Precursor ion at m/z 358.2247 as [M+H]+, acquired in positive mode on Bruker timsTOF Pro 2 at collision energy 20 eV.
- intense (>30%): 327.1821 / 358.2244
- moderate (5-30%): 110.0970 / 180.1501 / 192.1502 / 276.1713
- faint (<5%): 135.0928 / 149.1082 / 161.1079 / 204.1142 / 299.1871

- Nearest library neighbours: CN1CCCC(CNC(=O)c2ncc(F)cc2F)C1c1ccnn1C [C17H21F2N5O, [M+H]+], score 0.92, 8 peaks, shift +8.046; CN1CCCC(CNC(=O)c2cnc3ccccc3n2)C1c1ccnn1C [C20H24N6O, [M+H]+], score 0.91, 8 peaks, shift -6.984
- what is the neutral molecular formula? C19H27N5O2
- Annotated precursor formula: C19H28N5O2+
- Fragment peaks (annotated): 327.1821 C18H23N4O2+; 276.1713 C15H22N3O2+; 192.1502 C11H18N3+; 180.1501 C10H18N3+; 110.0970 C7H12N+
- Give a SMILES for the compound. CN1CCCC(CNC(=O)c2noc3c2CCCC3)C1c1ccnn1C
